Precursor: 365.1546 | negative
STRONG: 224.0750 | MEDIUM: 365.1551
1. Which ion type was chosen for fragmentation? [M-H]-
2. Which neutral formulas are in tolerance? C18H26N2O4S (+1.5 ppm), C15H27FN2O5S (-1.6 ppm), C21H22F4O (+3.3 ppm), C8H25ClF2N10S (-6.1 ppm); 77 CHNOPSFCl formulas within 10 ppm
3. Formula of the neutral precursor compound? C18H26N2O4S
4. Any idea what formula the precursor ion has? C18H25N2O4S-
5. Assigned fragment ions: 224.0750 C11H14NO2S-
6. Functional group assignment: amide; thiophene
7. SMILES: C1CCC(C(C)NC(=O)c2ccc(C(=O)NC(C)C3CCCO3)s2)O1
8. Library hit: N2,N5-bis[1-(oxolan-2-yl)ethyl]thiophene-2,5-dicarboxamide
9. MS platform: Bruker timsTOF Pro 2
10. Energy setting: 20 eV
11. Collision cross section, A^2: 198.9
